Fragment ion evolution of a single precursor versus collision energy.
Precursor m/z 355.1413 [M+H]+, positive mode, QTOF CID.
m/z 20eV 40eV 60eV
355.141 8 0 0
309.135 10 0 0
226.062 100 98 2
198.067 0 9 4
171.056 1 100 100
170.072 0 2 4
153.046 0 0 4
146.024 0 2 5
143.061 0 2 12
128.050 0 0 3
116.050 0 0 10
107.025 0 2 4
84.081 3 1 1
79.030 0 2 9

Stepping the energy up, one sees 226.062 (C12H8N3O2+) lose its lead to 171.056 (C10H7N2O+).
Label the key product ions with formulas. 309.135 C17H17N4O2+, 226.062 C12H8N3O2+, 171.056 C10H7N2O+, 143.061 C9H7N2+, 116.050 C8H6N+. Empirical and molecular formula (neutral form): C18H18N4O4. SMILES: O=C(Nc1cccc(C(=O)N2CCCCC2C(=O)O)c1)c1cnccn1.
